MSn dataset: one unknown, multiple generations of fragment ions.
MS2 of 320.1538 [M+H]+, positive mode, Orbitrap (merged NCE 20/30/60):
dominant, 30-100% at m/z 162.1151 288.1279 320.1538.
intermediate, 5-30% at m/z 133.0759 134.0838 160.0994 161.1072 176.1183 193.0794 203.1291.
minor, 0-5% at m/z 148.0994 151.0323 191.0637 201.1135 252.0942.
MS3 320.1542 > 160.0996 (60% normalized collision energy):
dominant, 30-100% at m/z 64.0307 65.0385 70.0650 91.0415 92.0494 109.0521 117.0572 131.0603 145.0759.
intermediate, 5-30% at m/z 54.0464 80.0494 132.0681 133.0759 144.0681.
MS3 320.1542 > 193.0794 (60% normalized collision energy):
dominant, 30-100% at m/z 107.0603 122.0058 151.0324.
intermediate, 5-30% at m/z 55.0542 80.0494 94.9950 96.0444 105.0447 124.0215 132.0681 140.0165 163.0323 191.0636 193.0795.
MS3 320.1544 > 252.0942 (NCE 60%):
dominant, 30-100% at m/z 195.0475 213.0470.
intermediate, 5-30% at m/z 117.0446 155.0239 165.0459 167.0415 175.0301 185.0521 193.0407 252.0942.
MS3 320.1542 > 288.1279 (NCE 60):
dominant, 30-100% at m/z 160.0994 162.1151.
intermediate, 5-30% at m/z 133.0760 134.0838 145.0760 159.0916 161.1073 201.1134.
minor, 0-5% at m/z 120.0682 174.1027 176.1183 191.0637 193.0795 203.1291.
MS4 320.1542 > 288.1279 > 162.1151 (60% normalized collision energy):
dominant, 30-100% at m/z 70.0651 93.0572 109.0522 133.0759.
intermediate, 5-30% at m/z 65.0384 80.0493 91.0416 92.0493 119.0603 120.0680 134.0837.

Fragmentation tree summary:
C15H22N5OS+ -(C5H10N3OS)-> C10H12N2+
C15H22N5OS+ -(CH4O)-> C14H18N5S+ -(C4H4N3S)-> C10H14N2+
1. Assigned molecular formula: C15H21N5OS
2. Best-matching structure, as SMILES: C1CCCN1c1cc(CNc2nc(C(C)OC)ns2)ccn1
